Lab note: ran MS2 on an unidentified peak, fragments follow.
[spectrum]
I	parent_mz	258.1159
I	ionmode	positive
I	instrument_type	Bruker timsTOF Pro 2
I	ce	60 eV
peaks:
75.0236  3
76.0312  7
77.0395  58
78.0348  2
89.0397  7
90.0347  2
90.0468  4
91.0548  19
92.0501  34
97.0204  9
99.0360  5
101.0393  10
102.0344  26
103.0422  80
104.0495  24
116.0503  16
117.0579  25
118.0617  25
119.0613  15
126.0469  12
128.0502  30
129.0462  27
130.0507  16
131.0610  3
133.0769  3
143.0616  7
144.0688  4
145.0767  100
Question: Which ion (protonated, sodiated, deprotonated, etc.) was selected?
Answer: [M+H]+
Question: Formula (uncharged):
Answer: C13H12FN5
Question: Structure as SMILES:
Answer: Cn1c(CNc2ncc(F)cn2)nc2ccccc21
